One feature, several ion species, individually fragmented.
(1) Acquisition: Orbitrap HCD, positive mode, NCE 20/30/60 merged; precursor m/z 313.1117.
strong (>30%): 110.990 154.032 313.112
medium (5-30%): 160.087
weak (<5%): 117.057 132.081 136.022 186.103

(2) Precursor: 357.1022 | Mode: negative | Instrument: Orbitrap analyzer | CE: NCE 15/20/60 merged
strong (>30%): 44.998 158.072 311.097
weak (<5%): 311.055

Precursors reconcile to 312.1044 from 313.1117 as [M+H]+, 312.1040 from 357.1022 as [M+HCOO]-.
Composition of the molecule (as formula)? C16H16N4OS
Fragment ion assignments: from the [M+HCOO]- precursor, 311.097 C16H15N4OS-
Write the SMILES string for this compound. Cc1cc(-c2cccnc2)nn1CCNC(=O)c1ccsc1
